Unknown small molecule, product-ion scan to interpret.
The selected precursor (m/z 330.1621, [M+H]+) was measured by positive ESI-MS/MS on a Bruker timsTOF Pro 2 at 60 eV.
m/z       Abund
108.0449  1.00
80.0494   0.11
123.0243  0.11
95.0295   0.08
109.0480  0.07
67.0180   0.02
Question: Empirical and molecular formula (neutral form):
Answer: C18H20FN3O2
Question: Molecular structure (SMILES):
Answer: Cc1[nH]ccc1C(=O)NC1CCN(C(=O)c2ccccc2F)CC1
